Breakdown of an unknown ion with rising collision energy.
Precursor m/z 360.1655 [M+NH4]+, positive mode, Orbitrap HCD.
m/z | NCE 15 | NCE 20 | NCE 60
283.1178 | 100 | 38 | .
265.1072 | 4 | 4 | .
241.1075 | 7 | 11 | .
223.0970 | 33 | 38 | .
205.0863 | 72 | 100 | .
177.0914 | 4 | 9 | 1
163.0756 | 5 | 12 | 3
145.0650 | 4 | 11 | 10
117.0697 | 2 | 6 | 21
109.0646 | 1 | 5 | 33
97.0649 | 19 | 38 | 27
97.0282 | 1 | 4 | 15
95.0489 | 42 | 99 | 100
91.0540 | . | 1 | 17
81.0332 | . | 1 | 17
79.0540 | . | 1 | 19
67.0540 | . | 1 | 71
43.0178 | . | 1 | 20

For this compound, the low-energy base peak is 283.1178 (C14H19O6+) and the high-energy base peak is 95.0489 (C6H7O+).
- Which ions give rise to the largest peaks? 283.1178 C14H19O6+; 241.1075 C12H17O5+; 223.0970 C12H15O4+; 205.0863 C12H13O3+; 163.0756 C10H11O2+; 109.0646 C7H9O+; 97.0649 C6H9O+; 97.0282 C5H5O2+
- Molecular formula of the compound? C16H22O8
- Candidate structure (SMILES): OC(C(O)C=CC(OC(C)=O)C(C)OC(C)=O)C1CC=CC(=O)O1
